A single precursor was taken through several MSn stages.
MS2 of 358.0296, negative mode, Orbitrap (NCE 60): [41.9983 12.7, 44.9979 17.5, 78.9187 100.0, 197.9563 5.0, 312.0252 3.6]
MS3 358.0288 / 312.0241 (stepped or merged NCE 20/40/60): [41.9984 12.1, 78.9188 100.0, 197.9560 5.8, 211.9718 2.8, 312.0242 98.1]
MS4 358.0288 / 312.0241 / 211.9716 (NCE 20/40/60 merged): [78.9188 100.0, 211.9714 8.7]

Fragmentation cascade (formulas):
C14H17BrNO5-, minus CH2O2 gives C13H15BrNO3-, minus C5H8O2 gives C8H7BrNO-
{"adduct": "[M+HCOO]-", "formula": "C13H16BrNO3", "smiles": "O=C(NCC1(O)CCOCC1)c1cccc(Br)c1"}
